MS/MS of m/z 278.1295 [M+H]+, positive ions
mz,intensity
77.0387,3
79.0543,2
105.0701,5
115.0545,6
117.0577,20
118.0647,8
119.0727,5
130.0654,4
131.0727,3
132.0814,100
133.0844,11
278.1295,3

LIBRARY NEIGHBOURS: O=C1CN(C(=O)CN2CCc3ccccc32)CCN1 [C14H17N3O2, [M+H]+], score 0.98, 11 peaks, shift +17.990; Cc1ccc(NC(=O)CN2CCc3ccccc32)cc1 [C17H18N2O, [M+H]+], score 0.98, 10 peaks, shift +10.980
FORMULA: C17H15N3O
PRECURSOR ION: C17H16N3O+
SMILES: N#Cc1cccc(NC(=O)CN2CCc3ccccc32)c1
NAME: N-(3-cyanophenyl)-2-(2,3-dihydro-1H-indol-1-yl)acetamide
INSTRUMENT: Bruker timsTOF Pro 2
COLLISION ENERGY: 20/40/60 eV combined
CCS: 173.5
